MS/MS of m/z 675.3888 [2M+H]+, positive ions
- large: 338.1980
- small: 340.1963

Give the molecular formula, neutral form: C19H23N5O. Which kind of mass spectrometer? Bruker timsTOF Pro 2. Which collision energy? 20 eV. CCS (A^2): 256.1.
